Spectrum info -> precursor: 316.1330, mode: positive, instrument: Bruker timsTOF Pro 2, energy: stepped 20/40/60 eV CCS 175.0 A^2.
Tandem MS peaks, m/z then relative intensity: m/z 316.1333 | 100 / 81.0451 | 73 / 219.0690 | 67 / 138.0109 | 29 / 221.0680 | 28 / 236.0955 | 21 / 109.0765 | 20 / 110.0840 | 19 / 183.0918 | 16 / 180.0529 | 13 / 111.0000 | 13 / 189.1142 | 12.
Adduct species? [M+H]+. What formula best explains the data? C16H18ClN5. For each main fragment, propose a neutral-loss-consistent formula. 236.0955 C12H15ClN3+; 219.0690 C12H12ClN2+; 81.0451 C4H5N2+. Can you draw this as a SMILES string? CC(C)c1c(NCc2cn[nH]c2)cnn1-c1ccccc1Cl.
